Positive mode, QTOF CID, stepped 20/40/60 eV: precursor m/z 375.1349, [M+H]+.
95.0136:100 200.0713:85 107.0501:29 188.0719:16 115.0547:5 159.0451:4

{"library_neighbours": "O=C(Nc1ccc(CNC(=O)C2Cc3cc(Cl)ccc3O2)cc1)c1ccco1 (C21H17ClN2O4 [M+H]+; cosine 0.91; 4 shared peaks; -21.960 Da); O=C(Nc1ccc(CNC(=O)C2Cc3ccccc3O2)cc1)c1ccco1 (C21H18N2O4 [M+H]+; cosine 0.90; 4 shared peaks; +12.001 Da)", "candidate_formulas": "C12H27N2O7PS (-0.1 ppm), C12H22ClF3N6S (+2.4 ppm), C22H18N2O4 (+2.6 ppm), C22H21ClF2O (+7.3 ppm), C15H23FN4O2S2 (+8.0 ppm); 116 CHNOPSFCl formulas within 10 ppm", "formula": "C22H18N2O4", "groups": "amide; benzene ring; furan", "smiles": "O=C(NCc1ccc(NC(=O)c2ccco2)cc1)C1=Cc2ccccc2OC1"}
